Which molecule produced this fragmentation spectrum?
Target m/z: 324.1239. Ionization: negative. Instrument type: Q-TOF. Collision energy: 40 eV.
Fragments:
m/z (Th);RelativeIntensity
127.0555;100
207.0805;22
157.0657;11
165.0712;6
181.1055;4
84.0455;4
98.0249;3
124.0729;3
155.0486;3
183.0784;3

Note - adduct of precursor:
[M-H]-
Uncharged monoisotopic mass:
325.1314
Any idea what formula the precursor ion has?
C19H18NO4-
Give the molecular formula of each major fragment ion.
165.0712 C13H9-, 157.0657 C11H9O-, 127.0555 C10H7-, 98.0249 C4H4NO2-, 84.0455 C4H6NO-
Which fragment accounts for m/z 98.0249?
C4H4NO2-
The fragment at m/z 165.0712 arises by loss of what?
C6H9NO4
Proposed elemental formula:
C19H19NO4
Ring/double-bond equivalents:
11
Contained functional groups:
carboxylic acid; amide; benzene ring
What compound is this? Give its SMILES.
O=C(O)C1(C(=O)N2CC(OCc3cccc4ccccc34)C2)CC1
